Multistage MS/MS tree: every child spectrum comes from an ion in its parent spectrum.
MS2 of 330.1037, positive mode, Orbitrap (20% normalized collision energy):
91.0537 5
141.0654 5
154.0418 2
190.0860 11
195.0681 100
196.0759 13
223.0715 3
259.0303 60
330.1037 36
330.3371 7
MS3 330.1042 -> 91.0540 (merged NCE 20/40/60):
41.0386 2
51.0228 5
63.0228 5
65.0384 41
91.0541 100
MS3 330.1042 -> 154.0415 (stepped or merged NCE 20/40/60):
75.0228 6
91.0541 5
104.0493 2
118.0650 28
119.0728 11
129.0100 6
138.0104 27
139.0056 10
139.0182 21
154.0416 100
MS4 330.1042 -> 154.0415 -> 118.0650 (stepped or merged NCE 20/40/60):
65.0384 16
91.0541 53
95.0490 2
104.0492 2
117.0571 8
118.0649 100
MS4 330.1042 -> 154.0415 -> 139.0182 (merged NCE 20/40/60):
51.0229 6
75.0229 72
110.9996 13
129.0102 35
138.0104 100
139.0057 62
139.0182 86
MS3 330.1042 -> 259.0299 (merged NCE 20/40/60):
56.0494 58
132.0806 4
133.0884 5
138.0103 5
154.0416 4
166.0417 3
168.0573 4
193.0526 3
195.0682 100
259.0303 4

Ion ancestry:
C14H21ClN3O2S+ -(C6H12N2O2S)-> C8H9ClN+ -(ClH)-> C8H8N+
C14H21ClN3O2S+ -(C6H12N2O2S)-> C8H9ClN+ -(CH3)-> C7H6ClN+
C14H21ClN3O2S+ -(C4H9N)-> C10H12ClN2O2S+
- Adduct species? [M+H]+
- Deduce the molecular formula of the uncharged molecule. C14H20ClN3O2S
- Annotation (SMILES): N1(c2ccc(Cl)cc2)CCN(S(=O)(=O)N2CCCC2)CC1
